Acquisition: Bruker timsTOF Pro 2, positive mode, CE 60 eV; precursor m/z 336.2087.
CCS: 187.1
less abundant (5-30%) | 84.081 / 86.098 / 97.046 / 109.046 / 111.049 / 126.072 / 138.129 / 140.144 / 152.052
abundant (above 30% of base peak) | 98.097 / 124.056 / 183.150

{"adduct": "[M+H]+", "formula": "C18H26FN3O2", "smiles": "C(C)(CNC(=O)C(=O)Nc1ccc(C)c(F)c1)CN1CCCCC1", "name": "N-(3-fluoro-4-methylphenyl)-N'-[2-methyl-3-(piperidin-1-yl)propyl]ethanediamide"}
